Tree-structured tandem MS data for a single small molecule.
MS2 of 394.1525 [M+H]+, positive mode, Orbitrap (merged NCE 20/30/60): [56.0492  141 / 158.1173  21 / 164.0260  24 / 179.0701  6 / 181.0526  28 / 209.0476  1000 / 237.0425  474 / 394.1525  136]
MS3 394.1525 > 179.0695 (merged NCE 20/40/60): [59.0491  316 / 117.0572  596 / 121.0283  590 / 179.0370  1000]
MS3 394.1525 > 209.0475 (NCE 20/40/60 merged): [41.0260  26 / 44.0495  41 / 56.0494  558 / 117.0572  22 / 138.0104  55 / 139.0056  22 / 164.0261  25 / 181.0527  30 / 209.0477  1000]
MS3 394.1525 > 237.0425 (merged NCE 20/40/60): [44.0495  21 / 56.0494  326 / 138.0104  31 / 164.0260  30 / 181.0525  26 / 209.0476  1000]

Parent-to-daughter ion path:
C19H25ClN3O4+ -(C9H14ClN3O)-> C10H11O3+
C19H25ClN3O4+ -(C9H15NO3)-> C10H10ClN2O+
C19H25ClN3O4+ -(C8H15NO2)-> C11H10ClN2O2+
Q: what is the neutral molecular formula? C19H24ClN3O4. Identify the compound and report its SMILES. CCOC(=O)C1CCCN(C(=O)CN2CCN(c3cccc(Cl)c3)C2=O)C1.
